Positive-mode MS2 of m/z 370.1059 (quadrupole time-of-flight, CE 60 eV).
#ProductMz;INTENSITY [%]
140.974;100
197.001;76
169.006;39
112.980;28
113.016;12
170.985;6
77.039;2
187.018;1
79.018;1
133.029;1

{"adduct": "[M+H]+", "formula": "C17H20ClNO6", "name": "3-[1-(8-chloro-2,3-dihydro-1,4-benzodioxin-6-yl)-N-(oxan-4-yl)formamido]propanoic acid", "smiles": "C(=O)(c1cc(Cl)c2c(c1)OCCO2)N(CCC(=O)O)C1CCOCC1"}
